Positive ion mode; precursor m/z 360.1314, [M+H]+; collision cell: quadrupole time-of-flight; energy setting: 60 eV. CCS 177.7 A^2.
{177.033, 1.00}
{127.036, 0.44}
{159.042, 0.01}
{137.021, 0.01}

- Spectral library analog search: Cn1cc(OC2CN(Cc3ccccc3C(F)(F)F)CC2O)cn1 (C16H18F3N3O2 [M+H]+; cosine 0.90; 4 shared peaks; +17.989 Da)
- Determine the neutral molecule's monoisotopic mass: 359.1257
- Formula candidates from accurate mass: C22H15F2N3 (+2.0 ppm), C16H17N5O5 (+3.2 ppm), C12H22FNO10 (+3.8 ppm), C16H17F4N3O2 (-4.4 ppm), C17H21F3NO2P (-5.8 ppm); 80 CHNOPSFCl formulas within 10 ppm
- Based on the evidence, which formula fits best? C16H17F4N3O2
- Substructures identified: alcohol; tertiary amine; benzene ring; pyrrolidine; pyrazole; trifluoromethyl; aryl fluoride
- Enter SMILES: Cn1cc(OC2CN(Cc3ccc(F)cc3C(F)(F)F)CC2O)cn1
